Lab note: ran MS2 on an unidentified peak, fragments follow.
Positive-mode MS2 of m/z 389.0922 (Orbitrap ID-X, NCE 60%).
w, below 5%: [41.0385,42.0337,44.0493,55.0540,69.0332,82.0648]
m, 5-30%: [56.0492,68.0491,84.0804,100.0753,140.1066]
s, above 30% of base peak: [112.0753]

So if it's [M+H]+, the molecule itself is 389.0922 - 1.0073 = 388.0849 Da.
Taking C16H21ClN2O5S from the 92 candidates at 5 ppm (-2.7 ppm error, RDBE 7).
Going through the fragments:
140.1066 C8H14NO+, loss of C8H8ClNO4S
112.0753 C6H10NO+, loss of C10H12ClNO4S
100.0753 C5H10NO+, loss of C11H12ClNO4S; methylene-morpholinium
84.0804 C5H10N+, loss of C11H12ClNO5S
68.0491 C4H6N+, loss of C12H16ClNO5S
Which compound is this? 3-chloro-4-methyl-5-({[1-(morpholin-4-yl)cyclopropyl]methyl}sulfamoyl)benzoic acid, C16H21ClN2O5S, SMILES C(=O)(O)c1cc(Cl)c(C)c(S(=O)(=O)NCC2(N3CCOCC3)CC2)c1.
